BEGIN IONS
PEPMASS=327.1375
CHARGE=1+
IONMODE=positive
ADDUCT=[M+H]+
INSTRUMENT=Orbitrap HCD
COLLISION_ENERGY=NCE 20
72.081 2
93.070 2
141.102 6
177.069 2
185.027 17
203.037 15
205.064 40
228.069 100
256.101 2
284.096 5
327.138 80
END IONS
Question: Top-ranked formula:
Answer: C15H22N2O4S
Question: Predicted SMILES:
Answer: COc1ccc(C)cc1S(=O)(=O)N(C)CC(=O)N1CCCC1
